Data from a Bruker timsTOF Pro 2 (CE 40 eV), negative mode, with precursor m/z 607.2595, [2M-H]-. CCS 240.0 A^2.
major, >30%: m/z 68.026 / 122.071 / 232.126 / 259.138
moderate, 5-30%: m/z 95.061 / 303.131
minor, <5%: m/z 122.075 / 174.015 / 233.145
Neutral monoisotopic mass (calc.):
304.1336
Which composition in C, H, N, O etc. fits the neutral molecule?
C15H17FN4O2
What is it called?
2-(4-fluorophenyl)-2-[3-(1H-1,2,4-triazol-1-yl)piperidin-1-yl]acetic acid
Proposed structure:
O=C(O)C(c1ccc(F)cc1)N1CCCC(n2cncn2)C1
